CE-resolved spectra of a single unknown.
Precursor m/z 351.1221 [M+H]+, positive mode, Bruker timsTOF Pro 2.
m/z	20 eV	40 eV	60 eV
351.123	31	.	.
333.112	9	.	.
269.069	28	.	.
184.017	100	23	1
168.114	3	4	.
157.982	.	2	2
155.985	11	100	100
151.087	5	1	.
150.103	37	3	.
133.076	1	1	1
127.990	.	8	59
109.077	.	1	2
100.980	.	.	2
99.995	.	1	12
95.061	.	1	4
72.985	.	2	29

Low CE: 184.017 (C8H7ClNO2+) most intense. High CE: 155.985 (C6H3ClNO2+) most intense.
Main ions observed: 269.069 C12H14ClN2O3+, 184.017 C8H7ClNO2+, 155.985 C6H3ClNO2+, 150.103 C8H12N3+, 127.990 C5H3ClNO+, 99.995 C4H3ClN+. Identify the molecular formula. C16H19ClN4O3. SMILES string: C(=O)(NC1CCOC1c1cnn(C)c1)c1cnc(OCC)c(Cl)c1.
